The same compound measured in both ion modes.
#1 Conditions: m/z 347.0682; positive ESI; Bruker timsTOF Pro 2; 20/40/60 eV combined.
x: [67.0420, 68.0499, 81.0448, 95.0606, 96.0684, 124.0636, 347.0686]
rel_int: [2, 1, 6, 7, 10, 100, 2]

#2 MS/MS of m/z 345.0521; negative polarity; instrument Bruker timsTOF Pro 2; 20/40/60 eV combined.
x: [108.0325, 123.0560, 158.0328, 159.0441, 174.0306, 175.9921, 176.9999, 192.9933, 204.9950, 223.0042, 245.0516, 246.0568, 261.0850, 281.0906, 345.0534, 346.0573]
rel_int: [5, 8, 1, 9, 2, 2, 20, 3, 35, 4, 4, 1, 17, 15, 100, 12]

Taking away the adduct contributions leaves 346.0609 from 347.0682 as [M+H]+, 346.0594 from 345.0521 as [M-H]-.
- State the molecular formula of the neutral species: C14H13F3N2O3S
- Fragment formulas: from the [M+H]+ precursor, 124.0636 C6H8N2O+; 96.0684 C5H8N2+; 95.0606 C5H7N2+; 81.0448 C4H5N2+
- Output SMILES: c1ccc(NS(=O)(=O)c2cc(C(F)(F)F)ccc2C)c(=O)n1C
